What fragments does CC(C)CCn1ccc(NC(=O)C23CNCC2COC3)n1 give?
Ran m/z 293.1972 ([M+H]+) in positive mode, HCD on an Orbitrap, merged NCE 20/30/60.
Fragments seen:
44.0494 21
55.0540 16
82.0649 16
83.0489 29
84.0553 20
111.0439 18
140.0706 35
154.1338 71
166.1340 34
250.1551 13
275.1869 18
293.1974 100
